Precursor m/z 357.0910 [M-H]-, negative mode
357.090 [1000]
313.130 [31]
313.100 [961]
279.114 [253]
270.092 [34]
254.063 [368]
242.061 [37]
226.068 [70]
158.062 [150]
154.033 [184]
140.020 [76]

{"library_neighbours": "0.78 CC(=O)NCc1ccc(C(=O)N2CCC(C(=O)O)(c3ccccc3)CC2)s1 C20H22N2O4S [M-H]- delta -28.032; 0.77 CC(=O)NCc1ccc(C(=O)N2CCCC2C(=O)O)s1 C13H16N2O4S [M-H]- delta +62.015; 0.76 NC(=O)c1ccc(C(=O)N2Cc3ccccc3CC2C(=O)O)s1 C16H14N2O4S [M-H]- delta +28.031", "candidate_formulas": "C18H18N2O4S (-1.3 ppm), C16H12F2N6O2 (-2.0 ppm), C12H21Cl2FN4O3 (+2.2 ppm), C12H20ClF5O4 (+3.5 ppm), C11H24ClN4O3PS (-3.5 ppm); 123 CHNOPSFCl formulas within 10 ppm", "formula": "C18H18N2O4S", "precursor_ion": "C18H17N2O4S-", "smiles": "CC(=O)NCc1ccc(C(=O)N2Cc3ccccc3CC2C(=O)O)s1", "name": "2-[5-(acetamidomethyl)thiophene-2-carbonyl]-1,2,3,4-tetrahydroisoquinoline-3-carboxylic acid", "instrument": "Bruker timsTOF Pro 2", "collision_energy": "20 eV", "ccs": "202.6"}
